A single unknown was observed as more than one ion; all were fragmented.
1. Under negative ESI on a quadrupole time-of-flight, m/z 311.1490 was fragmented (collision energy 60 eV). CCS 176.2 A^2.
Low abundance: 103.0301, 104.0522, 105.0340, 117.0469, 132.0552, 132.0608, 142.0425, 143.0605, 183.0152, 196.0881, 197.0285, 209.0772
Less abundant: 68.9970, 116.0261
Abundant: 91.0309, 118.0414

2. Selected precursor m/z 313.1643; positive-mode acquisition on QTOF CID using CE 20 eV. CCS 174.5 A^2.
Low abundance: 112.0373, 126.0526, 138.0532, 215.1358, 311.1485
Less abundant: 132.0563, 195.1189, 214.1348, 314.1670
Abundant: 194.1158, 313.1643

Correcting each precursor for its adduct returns 312.1563 from 311.1490 as [M-H]-; 312.1570 from 313.1643 as [M+H]+.
Q: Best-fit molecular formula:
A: C15H19F3N4
Q: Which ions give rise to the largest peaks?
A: from the [M+H]+ precursor, 214.1348 C13H16N3+; 194.1158 C9H15F3N+; 132.0563 C7H6N3+; 112.0373 C3H5F3N+
Q: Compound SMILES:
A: N#Cc1ccc(NCCC2CCN(CC(F)(F)F)CC2)nc1
